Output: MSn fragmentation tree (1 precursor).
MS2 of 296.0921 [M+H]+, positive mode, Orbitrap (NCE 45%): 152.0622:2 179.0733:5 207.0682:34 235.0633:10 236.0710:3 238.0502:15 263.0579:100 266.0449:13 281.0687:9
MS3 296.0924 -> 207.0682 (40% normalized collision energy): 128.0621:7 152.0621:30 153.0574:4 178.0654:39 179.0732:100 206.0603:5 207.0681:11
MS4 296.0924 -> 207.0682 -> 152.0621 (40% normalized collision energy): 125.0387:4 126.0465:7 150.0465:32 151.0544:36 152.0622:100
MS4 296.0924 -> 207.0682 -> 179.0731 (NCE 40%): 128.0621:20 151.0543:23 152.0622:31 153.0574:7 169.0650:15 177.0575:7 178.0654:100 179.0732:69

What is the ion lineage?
C17H14NO4+ -(C3H5O3)-> C14H9NO+ -(C2HNO)-> C12H8+
C17H14NO4+ -(C3H5O3)-> C14H9NO+ -(CO)-> C13H9N+
Formula	C17H13NO4
Class	Aristolactams
Name	Piperolactam D
Smiles	COc1c(OC)c(O)c2c3c(cc4ccccc42)NC(=O)c13
Reported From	Piper kadsura, Piper caninum and others
